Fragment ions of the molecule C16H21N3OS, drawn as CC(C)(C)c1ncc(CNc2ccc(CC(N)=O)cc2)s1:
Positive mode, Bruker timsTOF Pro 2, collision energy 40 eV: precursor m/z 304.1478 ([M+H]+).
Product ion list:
| m/z | rel. int. | ion |
|---|---|---|
| 86.0069 | 30 | C3H4NS+ |
| 96.0815 | 7 |  |
| 112.0222 | 3 |  |
| 119.0738 | 7 | C8H9N+ |
| 120.0815 | 13 | C8H10N+ |
| 127.0458 | 23 | C6H9NS+ |
| 137.0429 | 20 | C8H9S+ |
| 140.0536 | 15 | C7H10NS+ |
| 142.0691 | 100 | C7H12NS+ |
| 146.0607 | 4 | C9H8NO+ |
| 154.0694 | 61 | C8H12NS+ |
| 163.0873 | 26 | C9H11N2O+ |
